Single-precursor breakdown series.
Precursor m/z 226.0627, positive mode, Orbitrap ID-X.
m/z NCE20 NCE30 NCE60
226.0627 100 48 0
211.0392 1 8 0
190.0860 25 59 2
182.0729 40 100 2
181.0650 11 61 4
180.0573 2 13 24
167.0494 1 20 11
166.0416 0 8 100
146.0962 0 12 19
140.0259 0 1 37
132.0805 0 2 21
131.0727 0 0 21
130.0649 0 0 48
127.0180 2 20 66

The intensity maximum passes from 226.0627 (C11H13ClNO2+) at low energy to 166.0416 (C9H9ClN+) at high energy.
1. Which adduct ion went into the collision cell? [M+H]+
2. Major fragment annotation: 190.0860 C11H12NO2+; 182.0729 C10H13ClN+; 181.0650 C10H12ClN+; 180.0573 C10H11ClN+; 167.0494 C9H10ClN+; 166.0416 C9H9ClN+; 146.0962 C10H12N+; 140.0259 C7H7ClN+
3. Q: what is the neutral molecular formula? C11H12ClNO2
4. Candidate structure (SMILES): CC1(C)C(C(=O)O)C1c1ccncc1Cl
